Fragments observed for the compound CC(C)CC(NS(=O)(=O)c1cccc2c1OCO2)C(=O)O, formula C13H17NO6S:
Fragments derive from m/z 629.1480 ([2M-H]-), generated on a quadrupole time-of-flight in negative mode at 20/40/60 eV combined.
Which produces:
mass/charge	INTENSITY	ion
314.071	100	C13H16NO6S-
200.002	23	C7H6NO4S-
184.992	25	C7H5O4S-
121.029	9	C7H5O2-
91.019	7	C6H3O-
Collision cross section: 229.4
